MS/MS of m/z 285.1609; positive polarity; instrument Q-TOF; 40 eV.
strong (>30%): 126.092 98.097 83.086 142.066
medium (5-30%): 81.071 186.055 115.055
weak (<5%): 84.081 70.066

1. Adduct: [M+H]+
2. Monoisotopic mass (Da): 284.1525
3. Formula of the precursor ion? C17H21N2O2+
4. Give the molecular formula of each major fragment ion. 142.066 C10H8N+, 126.092 C7H12NO+, 98.097 C6H12N+, 83.086 C6H11+, 81.071 C6H9+
5. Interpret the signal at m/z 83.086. C6H11+
6. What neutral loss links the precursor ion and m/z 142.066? C7H13NO2
7. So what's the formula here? C17H20N2O2
8. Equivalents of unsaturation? 9
9. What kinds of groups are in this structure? carbamate; benzene ring; pyridine
10. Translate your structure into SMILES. Cc1ccc2cccc(OC(=O)N3CCCCCC3)c2n1
